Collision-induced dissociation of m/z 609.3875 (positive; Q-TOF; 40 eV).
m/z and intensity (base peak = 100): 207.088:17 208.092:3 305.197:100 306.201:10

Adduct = [2M+H]+
Formula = C16H24N4O2
Fragments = 305.197 C16H25N4O2+; 207.088 C9H11N4O2+
Groups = amide; pyrazole
Smiles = c1(C(=O)NC(C)(C)C(C)(C)C)oc(-c2cnn(C)c2)nc1C
